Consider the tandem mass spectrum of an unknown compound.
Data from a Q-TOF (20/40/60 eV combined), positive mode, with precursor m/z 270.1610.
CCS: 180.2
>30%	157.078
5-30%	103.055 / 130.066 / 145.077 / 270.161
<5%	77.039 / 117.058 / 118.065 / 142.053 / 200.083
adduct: [M+H]+
neutral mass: 269.1528
precursor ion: C16H20N3O+
fragments: 157.078 C10H9N2+; 145.077 C9H9N2+; 130.066 C9H8N+
diagnostic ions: 77.039 = phenyl
formula: C16H19N3O
rdbe: 9
groups: amide; benzene ring; imidazole
smiles: CC1(CC(=O)NCc2ccc(-c3c[nH]cn3)cc2)CC1
